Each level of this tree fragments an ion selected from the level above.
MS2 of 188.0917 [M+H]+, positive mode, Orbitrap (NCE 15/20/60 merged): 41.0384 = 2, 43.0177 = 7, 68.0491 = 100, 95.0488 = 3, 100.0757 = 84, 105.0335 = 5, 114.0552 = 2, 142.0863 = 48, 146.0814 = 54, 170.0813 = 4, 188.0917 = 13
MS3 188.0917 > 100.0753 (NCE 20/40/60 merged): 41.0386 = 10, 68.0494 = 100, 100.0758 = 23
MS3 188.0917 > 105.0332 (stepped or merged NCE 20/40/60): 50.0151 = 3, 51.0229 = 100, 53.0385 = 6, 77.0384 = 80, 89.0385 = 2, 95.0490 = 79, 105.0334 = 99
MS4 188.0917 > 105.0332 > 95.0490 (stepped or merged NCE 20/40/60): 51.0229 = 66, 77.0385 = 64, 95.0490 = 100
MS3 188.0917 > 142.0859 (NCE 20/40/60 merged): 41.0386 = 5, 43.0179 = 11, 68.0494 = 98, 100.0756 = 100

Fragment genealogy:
C8H14NO4+ -(C3H4O3)-> C5H10NO+
C8H14NO4+ -(CH2O2)-> C7H12NO2+
- Deduce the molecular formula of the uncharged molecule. C8H13NO4
- Inferred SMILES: COC1CC(C(=O)O)N(C(C)=O)C1
